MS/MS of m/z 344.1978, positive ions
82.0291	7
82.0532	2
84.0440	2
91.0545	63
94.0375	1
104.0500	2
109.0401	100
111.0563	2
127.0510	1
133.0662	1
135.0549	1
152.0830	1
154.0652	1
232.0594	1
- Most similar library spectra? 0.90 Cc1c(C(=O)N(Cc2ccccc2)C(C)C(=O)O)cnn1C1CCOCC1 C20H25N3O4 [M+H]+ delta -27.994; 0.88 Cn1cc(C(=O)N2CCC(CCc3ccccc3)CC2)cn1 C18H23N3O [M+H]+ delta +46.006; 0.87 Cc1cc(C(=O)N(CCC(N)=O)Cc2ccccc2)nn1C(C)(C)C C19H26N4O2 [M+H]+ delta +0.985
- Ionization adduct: [M+H]+
- Give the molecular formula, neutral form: C19H25N3O3
- Major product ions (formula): 109.0401 C5H5N2O+, 91.0545 C7H7+, 82.0291 C4H4NO+
- Notable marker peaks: 91.0545 = benzyl/tropylium
- Which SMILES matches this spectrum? Cc1c(C(=O)N(Cc2ccccc2)C(C)C(=O)O)cnn1C(C)(C)C
- Proposed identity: 2-[N-benzyl-1-(1-tert-butyl-5-methyl-1H-pyrazol-4-yl)formamido]propanoic acid
- Instrument: Bruker timsTOF Pro 2
- Energy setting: 60 eV
- CCS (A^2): 181.1
